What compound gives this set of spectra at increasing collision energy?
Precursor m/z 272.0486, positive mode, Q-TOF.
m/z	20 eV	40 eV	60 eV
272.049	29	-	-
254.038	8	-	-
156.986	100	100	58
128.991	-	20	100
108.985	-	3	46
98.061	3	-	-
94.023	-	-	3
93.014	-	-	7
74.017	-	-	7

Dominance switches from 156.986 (C7H3ClFO+) to 128.991 (C6H3ClF+) across the collision energy range.
Which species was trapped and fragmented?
[M+H]+
Which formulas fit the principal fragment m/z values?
156.986 C7H3ClFO+, 128.991 C6H3ClF+
Composition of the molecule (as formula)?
C12H11ClFNO3
Structure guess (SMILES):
O=C(O)C1CCN(C(=O)c2ccc(Cl)cc2F)C1
